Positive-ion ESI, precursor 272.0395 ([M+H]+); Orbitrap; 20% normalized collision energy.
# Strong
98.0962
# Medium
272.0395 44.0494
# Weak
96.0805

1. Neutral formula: C10H14BrN3O
2. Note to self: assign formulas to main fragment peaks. 98.0962 C6H12N+; 44.0494 C2H6N+
3. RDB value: 5
4. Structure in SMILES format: c1nc(OCC2CCCNC2)ncc1Br
